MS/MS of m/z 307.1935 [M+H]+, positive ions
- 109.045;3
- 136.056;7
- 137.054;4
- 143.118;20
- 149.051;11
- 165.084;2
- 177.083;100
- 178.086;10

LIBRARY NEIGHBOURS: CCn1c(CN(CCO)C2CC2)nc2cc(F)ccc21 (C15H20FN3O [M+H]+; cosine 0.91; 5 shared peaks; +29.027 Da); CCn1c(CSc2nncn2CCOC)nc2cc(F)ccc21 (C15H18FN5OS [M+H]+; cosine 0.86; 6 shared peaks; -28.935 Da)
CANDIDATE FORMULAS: C13H24F2N4O2 (-1.7 ppm), C16H23FN4O (+2.1 ppm), C16H31FS2 (+3.6 ppm), C11H23F5N4 (+6.3 ppm), C11H26N6O2S (+7.9 ppm); 15 CHNOPSFCl formulas within 10 ppm
FORMULA: C16H23FN4O
FRAGMENTS: 177.083 C10H10FN2+; 149.051 C8H6FN2+; 143.118 C7H15N2O+
SMILES: N(CC)C(=O)CN(CC)Cc1nc2cc(F)ccc2n1CC
INSTRUMENT: Bruker timsTOF Pro 2
COLLISION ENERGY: 40 eV
CCS: 173.2
